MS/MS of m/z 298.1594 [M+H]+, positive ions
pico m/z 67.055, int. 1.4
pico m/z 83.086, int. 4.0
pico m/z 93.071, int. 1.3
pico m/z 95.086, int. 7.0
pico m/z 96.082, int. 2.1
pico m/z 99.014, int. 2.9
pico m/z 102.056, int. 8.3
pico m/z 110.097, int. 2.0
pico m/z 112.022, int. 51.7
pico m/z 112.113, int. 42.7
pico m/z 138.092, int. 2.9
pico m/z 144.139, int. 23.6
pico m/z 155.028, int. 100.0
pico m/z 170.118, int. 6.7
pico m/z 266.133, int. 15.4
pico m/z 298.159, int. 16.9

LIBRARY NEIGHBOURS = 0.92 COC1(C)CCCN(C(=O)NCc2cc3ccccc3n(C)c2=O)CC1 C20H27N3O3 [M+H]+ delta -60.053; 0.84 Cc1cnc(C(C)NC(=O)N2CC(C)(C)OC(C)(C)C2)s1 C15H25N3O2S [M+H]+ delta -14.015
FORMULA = C14H23N3O2S
PRECURSOR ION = C14H24N3O2S+
FRAGMENTS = 155.028 C6H7N2OS+; 112.113 C7H14N+; 112.022 C5H6NS+
RDBE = 5
NAME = 4-methoxy-4-methyl-N-[2-(1,3-thiazol-2-yl)ethyl]azepane-1-carboxamide
SMILES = COC1(C)CCCN(C(=O)NCCc2nccs2)CC1
INSTRUMENT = Bruker timsTOF Pro 2
COLLISION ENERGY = stepped 20/40/60 eV
CCS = 169.7
